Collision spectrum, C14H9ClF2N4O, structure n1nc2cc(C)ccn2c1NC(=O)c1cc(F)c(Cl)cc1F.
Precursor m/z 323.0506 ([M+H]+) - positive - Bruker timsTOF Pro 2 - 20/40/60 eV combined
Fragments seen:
80.050  3; 93.058  3; 96.984  5; 108.069  4; 112.012  3 = C6H2F2+; 146.981  30 = C6H2ClF2+; 148.075  3; 149.082  3 = C7H9N4+; 174.977  100 = C7H2ClF2O+; 323.052  93 = C14H10ClF2N4O+
